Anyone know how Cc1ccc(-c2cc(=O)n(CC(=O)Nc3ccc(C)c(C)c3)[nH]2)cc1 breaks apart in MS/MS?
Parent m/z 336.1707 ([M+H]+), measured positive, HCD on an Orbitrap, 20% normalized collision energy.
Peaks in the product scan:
{"moz": [215.0816,187.0866,336.1704,122.0964,160.0757], "relInt": [100,66,14,8,2], "annotation": ["C12H11N2O2+","C11H11N2O+","C20H22N3O2+","C8H12N+","C10H10NO+"]}
